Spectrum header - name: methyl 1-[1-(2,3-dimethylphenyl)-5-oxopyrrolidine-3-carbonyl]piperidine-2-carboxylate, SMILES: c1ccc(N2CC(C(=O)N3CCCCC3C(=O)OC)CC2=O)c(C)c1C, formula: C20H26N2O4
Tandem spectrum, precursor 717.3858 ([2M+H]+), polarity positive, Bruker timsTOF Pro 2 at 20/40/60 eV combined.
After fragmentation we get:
{"x": [134.098, 144.103, 226.109, 299.177, 359.198], "i": [23, 2, 28, 3, 100]}
Ion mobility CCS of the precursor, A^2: 269.8
